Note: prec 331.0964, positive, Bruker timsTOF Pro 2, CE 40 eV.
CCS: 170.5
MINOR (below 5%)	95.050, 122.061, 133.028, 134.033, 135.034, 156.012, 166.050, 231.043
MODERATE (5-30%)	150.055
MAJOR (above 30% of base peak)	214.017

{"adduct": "[M+H]+", "candidate_formulas": "C13H18N2O6S (+1.7 ppm), C22H15FS (+3.9 ppm), C13H18F4O3S (-6.5 ppm), C11H17F3N2O4S (+9.1 ppm); 84 CHNOPSFCl formulas within 10 ppm", "formula": "C13H18N2O6S", "precursor_ion": "C13H19N2O6S+", "smiles": "COc1ccc(S(=O)(=O)NC(C)(C)CC(=O)O)cc1C(N)=O"}
